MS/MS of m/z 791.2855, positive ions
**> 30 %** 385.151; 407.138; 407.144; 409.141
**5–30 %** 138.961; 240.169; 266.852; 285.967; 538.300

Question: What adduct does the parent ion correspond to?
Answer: [2M+Na]+
Question: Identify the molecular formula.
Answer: C19H21ClN6O
Question: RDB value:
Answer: 12
Question: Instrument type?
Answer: Bruker timsTOF Pro 2
Question: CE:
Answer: 20/40/60 eV combined
Question: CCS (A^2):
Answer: 278.7
